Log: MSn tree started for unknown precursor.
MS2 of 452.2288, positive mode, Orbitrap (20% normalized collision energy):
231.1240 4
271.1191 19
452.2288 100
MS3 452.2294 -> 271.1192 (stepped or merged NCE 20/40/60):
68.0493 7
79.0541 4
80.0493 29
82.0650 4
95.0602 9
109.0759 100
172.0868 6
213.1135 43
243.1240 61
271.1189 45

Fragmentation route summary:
C24H30N5O4+ -(C10H15NO2)-> C14H15N4O2+
Q: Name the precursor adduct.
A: [M+H]+
Q: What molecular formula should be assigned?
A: C24H29N5O4
Q: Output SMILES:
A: COc1ccc(CCNC(=O)Cn2c(-n3nc(C)cc3C)nc3c(c2=O)CCC3)cc1OC
